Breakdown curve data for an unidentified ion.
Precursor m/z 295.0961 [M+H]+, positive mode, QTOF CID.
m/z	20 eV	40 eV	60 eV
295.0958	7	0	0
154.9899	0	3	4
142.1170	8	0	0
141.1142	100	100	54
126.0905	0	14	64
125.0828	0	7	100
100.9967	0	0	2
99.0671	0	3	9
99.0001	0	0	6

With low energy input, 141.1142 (C6H13N4+) is the prominent product ion; with high energy input, 125.0828 (C5H9N4+) is.
- What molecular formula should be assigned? C13H15ClN4O2
- Name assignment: 2-chloro-6-hydroxy-N-[1-methyl-3-(propan-2-yl)-1H-1,2,4-triazol-5-yl]benzamide
- Output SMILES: CC(C)c1nc(NC(=O)c2c(O)cccc2Cl)n(C)n1
